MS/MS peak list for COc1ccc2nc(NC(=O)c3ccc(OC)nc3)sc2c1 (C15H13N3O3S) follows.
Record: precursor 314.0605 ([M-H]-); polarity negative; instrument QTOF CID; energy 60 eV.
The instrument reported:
dominant [> 30 %]: 135.987	162.997 [C7H3N2OS-]
intermediate [5–30 %]: 108.975
minor [≤ 5 %]: 190.992 [C8H3N2O2S-]	135.002 [C6H3N2S-]
